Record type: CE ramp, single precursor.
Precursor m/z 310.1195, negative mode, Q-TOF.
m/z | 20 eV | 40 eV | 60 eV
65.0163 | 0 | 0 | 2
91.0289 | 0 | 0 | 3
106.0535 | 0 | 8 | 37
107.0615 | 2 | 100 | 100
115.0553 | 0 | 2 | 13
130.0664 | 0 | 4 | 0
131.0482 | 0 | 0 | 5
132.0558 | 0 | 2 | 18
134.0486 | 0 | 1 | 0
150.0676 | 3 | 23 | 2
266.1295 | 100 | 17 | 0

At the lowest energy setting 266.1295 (C16H16N3O-) is the base peak; at the highest, 107.0615 (C6H7N2-) is.
Precursor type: [M-H]-. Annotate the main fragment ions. 266.1295 C16H16N3O-, 150.0676 C7H8N3O-, 132.0558 C7H6N3-, 115.0553 C9H7-, 107.0615 C6H7N2-, 106.0535 C6H6N2-. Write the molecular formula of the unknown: C17H17N3O3. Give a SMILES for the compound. O=C(NC1CC(C(=O)O)c2ccccc21)c1c[nH]c(C2CC2)n1.
